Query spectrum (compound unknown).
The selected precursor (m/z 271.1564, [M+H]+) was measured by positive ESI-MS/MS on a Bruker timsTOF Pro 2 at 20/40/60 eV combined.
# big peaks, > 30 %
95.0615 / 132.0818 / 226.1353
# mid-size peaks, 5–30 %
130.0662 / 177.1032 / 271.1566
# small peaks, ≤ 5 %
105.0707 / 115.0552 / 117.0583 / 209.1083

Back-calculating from [M+H]+, 271.1564 - 1.0073 yields a neutral mass of 270.1491 Da.
For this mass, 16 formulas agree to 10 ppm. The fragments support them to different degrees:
C12H19FN4O2 -0.3 ppm, 43%
C15H18N4O +3.9 ppm, 99%
C7H22N6O3S +6.3 ppm, 45%
C8H15FN10 +9.6 ppm, 50%
The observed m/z 226.1353 matches C14H16N3+, which is contained in C15H18N4O and absent from C8H15FN10.
Fragment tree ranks C15H18N4O first (+3.9 ppm, RDBE 9).
Fragment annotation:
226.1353 C14H16N3+, loss of formamide (or NH3 + CO) (CH3NO)
177.1032 C10H13N2O+, loss of C5H6N2
132.0818 C9H10N+, loss of C6H9N3O
130.0662 C9H8N+, loss of C6H11N3O
95.0615 C5H7N2+, loss of C10H12N2O
Fragment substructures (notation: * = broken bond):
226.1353 *C1Cc2ccccc2CN1Cc1n[nH]cc1C
177.1032 *N1Cc2ccccc2CC1C(N)=O
132.0818 *C1Cc2ccccc2CN1*
130.0662 *C1Cc2ccccc2CN1*
Compound: C1c2ccccc2CN(Cc2n[nH]cc2C)C1C(N)=O; Formula: C15H18N4O
